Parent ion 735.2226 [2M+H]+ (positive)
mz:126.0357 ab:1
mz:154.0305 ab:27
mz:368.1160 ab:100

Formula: C18H14FN5O3
Rdbe: 14
Instrument: Bruker timsTOF Pro 2
Collision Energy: 40 eV
Ccs: 265.3
